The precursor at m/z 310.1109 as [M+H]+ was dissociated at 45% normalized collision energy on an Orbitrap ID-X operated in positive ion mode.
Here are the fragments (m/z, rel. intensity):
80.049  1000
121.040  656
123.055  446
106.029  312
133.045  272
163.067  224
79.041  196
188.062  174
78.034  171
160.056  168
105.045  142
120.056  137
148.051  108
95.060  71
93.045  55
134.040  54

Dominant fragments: 163.067 C9H8FN2+, 123.055 C6H7N2O+, 121.040 C6H5N2O+, 106.029 C6H4NO+, 80.049 C5H6N+. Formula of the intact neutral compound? C16H12FN5O. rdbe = 13. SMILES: O=C(NN=Cc1cn[nH]c1-c1ccc(F)cc1)c1ccncc1. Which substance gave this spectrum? N'-{[3-(4-fluorophenyl)-1H-pyrazol-4-yl]methylene}isonicotinohydrazide.
